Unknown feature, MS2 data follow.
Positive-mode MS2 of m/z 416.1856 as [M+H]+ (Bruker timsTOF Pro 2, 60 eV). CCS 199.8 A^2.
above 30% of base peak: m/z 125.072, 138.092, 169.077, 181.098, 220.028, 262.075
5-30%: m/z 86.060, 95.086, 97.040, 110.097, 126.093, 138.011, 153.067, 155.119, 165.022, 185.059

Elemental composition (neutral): C21H26ClN5O2. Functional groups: lactam; urea; benzene ring; pyrrolidine; pyrazole; aryl chloride. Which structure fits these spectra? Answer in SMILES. CC(C)c1c(NC(=O)N2CCC(N3CCCC3=O)C2)cnn1-c1ccccc1Cl.
